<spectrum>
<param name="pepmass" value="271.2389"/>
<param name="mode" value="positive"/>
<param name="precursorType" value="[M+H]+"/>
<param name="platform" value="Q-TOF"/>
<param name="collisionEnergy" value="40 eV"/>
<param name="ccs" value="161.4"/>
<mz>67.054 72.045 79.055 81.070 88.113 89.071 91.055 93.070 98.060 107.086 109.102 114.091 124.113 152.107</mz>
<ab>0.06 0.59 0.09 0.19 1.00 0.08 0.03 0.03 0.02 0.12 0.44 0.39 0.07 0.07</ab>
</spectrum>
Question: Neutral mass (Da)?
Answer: 270.2307
Question: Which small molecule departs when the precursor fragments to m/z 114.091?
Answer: C9H19NO
Question: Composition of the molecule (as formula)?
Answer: C15H30N2O2
Question: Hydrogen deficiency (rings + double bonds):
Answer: 2
Question: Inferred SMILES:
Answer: CCN(C(=O)NCCC1CCC(OC)CC1)C(C)C
